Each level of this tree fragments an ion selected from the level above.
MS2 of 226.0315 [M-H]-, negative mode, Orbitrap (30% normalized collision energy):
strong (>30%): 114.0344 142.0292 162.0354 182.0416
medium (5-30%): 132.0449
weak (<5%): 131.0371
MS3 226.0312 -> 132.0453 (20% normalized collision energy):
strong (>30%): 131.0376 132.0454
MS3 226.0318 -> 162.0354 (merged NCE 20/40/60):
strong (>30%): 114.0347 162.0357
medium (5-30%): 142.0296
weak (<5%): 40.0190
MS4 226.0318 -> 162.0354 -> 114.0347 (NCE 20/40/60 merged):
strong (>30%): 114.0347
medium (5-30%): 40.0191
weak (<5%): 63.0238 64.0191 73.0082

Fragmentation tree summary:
C10H6F2NO3- -(C2F2O2)-> C8H6NO-
C10H6F2NO3- -(CHFO2)-> C9H5FNO- -(CHFO)-> C8H4N-
formula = C10H7F2NO3
smiles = O=C(O)c1cc2c(OC(F)F)cccc2[nH]1
